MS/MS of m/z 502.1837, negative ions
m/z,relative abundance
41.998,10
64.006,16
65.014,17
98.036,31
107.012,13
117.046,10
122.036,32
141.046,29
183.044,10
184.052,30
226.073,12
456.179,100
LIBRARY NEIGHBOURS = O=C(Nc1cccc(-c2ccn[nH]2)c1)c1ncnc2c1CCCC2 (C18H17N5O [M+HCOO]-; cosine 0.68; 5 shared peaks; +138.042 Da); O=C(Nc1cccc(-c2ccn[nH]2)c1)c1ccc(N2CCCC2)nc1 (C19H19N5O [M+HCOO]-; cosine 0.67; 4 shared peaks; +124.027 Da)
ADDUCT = [M+HCOO]-
NEUTRAL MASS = 457.1862
FORMULA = C24H23N7O3
SMILES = O=C(Cn1cnc2c(nnn2-c2ccccc2)c1=O)NCc1ccccc1CN1CCCC1=O
INSTRUMENT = Orbitrap ID-X
COLLISION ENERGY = stepped or merged NCE 15/20/60
